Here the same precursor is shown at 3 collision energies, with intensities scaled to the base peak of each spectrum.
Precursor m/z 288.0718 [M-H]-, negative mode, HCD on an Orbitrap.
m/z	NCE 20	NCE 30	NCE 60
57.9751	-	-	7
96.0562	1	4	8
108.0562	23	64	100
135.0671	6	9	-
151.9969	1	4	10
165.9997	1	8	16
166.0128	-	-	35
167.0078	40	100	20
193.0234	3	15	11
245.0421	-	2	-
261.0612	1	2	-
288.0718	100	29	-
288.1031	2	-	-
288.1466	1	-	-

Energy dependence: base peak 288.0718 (C13H11FN5S-) at low CE -> 108.0562 (C5H6N3-) at high CE.
Formula	C13H12FN5S
Smiles	Cc1nc(C2CN(c3nc4cccc(F)c4s3)C2)n[nH]1
